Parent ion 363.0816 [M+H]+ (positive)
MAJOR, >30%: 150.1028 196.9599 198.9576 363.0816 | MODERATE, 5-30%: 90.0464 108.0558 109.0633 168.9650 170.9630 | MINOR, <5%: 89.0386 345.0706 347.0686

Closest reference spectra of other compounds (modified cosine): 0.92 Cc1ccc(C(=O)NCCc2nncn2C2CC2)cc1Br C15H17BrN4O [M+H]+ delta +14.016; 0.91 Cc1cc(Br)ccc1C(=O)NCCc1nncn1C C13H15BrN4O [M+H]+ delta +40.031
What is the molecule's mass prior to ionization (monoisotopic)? 362.0742
Anyone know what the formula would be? C16H19BrN4O
Parent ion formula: C16H20BrN4O+
Which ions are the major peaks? 345.0706 C16H18BrN4+, 196.9599 C8H6BrO+, 168.9650 C7H6Br+, 150.1028 C8H12N3+, 108.0558 C5H6N3+, 90.0464 C7H6+, 89.0386 C7H5+
Structural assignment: Cc1cccc(Br)c1C(=O)NCCc1nnc2n1CCCC2
Instrument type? Bruker timsTOF Pro 2
Which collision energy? stepped 20/40/60 eV
CCS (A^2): 174.1
